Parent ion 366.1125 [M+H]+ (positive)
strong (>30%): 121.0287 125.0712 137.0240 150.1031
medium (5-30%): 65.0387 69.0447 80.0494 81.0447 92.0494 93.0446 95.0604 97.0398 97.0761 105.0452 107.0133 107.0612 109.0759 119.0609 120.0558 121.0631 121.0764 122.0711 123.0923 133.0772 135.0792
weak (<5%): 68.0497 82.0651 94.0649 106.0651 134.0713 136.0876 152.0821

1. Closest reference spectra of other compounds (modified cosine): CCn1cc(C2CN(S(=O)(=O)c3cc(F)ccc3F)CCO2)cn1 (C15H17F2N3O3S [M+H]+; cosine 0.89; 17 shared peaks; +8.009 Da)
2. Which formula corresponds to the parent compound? C16H19N3O5S
3. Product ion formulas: 150.1031 C8H12N3+; 125.0712 C6H9N2O+; 123.0923 C7H11N2+; 121.0287 C7H5O2+; 109.0759 C6H9N2+; 107.0612 C6H7N2+; 95.0604 C5H7N2+; 81.0447 C4H5N2+
4. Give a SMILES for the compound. CCn1cc(C2CN(S(=O)(=O)c3ccc4c(c3)OCO4)CCO2)cn1
5. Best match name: 4-(1,3-dioxaindane-5-sulfonyl)-2-(1-ethyl-1H-pyrazol-4-yl)morpholine
6. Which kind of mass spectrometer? Bruker timsTOF Pro 2
7. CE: 60 eV
8. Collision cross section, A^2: 183.8
